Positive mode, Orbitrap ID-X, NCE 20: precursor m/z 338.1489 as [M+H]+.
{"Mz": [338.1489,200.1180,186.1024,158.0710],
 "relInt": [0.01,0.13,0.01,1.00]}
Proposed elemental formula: C19H19N3O3
Major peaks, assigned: 200.1180 C12H14N3+; 158.0710 C9H8N3+
Assigned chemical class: Organooxygen compounds / Carbonyl compounds
Canonical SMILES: CC(C)n1nccc1-c1ncccc1COc1cccc(O)c1C=O
Identify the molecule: Voxelotor
